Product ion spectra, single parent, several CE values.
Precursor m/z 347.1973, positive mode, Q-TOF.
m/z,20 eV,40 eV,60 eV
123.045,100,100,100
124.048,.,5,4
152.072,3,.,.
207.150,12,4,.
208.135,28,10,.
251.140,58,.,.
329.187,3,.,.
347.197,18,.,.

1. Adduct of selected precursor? [M+H]+
2. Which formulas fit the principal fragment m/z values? 251.140 C13H19N2O3+, 208.135 C12H18NO2+, 207.150 C12H19N2O+, 123.045 C7H7O2+
3. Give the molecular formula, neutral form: C19H26N2O4
4. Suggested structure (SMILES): Cc1cc(C)c(C(=O)NCC(NC(=O)c2oc(C)cc2C)C(C)C)o1
